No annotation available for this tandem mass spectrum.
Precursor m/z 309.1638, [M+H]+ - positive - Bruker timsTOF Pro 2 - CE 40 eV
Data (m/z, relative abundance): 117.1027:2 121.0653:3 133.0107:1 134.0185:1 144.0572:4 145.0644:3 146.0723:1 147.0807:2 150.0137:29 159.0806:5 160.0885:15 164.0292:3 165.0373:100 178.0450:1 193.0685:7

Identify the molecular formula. C16H24N2O2S
Compound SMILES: CCN(C)C(=O)CNC1CCCSc2ccc(OC)cc21
